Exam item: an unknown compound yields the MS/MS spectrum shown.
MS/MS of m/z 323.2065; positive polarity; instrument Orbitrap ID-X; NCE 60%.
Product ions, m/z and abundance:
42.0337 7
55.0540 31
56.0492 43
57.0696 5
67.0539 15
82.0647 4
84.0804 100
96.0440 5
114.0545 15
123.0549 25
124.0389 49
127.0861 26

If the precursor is [M+H]+, then M = 323.2065 - 1.0073 = 322.1992 Da.
Entry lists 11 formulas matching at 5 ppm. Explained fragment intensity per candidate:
C10H27N8O2P -0.7 ppm, 77%
C9H23FN10O2 +0.9 ppm, 77%
C11H27ClN8O -1.3 ppm, 86%
C16H26N4O3 -3.9 ppm, 100%
C12H22N10O +4.4 ppm, 80%
Formula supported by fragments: C16H26N4O3, -3.9 ppm, RDBE 6.
Can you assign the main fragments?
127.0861 C6H11N2O+, loss of C10H16N2O2
124.0389 C6H6NO2+, loss of C10H21N3O
123.0549 C6H7N2O+, loss of C10H20N2O2
96.0440 C5H6NO+, loss of C11H21N3O2
84.0804 C5H10N+, loss of C11H17N3O3; tetrahydropyridinium (piperidine type)
67.0539 C5H7+, loss of C11H20N4O3
56.0492 C3H6N+, loss of C13H21N3O3
55.0540 C4H7+, loss of C12H20N4O3
42.0337 C2H4N+, loss of C14H23N3O3
Proposed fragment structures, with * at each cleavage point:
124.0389 *C(=O)Cc1cc(C)on1
96.0440 *Cc1cc(C)on1
84.0804 *C1CCN(*)CC1
55.0540 *C(C)(C)C
Hence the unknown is Cc1cc(CC(=O)NC2CCN(C(=O)NC(C)(C)C)CC2)no1, corresponding to C16H26N4O3.
